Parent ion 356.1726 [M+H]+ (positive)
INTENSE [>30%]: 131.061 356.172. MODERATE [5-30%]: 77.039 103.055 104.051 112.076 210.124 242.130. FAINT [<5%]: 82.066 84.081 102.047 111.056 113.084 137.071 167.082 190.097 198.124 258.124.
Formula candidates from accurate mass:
C18H21N5O3 (+2.5 ppm), C10H25N7O5S (+4.3 ppm), C13H27F2N5S2 (-6.4 ppm), C15H31ClNO4P (-7.3 ppm), C16H20F3N5O (+9.4 ppm); 45 CHNOPSFCl formulas within 10 ppm
So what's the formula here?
C18H21N5O3
Notes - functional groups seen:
amide; benzene ring; pyrazole
Predicted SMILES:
CN(C(=O)Cn1ncc2ccccc21)C1COCC1Oc1cnn(C)c1
Which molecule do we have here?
2-(1H-indazol-1-yl)-N-methyl-N-[(3S,4S)-4-[(1-methyl-1H-pyrazol-4-yl)oxy]oxolan-3-yl]acetamide
Instrument:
Bruker timsTOF Pro 2
Which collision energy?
stepped 20/40/60 eV
CCS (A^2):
178.1
